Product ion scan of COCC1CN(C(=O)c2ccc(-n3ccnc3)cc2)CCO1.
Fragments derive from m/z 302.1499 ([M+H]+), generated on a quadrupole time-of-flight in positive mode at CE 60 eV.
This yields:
89.039 5 C7H5+
90.047 5
91.055 5
104.050 3 C7H6N+
116.051 18 C8H6N+
117.058 11 C8H7N+
130.066 3 C9H8N+
131.073 2 C9H9N+
143.061 19 C9H7N2+
144.069 100 C9H8N2+
157.077 4
158.084 28
171.057 4 C10H7N2O+
171.092 8
173.071 2 C10H9N2O+
200.082 25 C11H10N3O+
200.119 4 C12H14N3+
214.097 5 C12H12N3O+
